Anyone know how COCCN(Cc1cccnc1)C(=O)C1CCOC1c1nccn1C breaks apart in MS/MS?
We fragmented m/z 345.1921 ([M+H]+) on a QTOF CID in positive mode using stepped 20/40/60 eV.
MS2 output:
S (over 30%) | 179.0825 [C9H11N2O2+],345.1929 [C18H25N4O3+]
M (5 to 30%) | 92.0506 [C6H6N+],109.0406 [C5H5N2O+],111.0563 [C5H7N2O+],133.0768 [C8H9N2+]
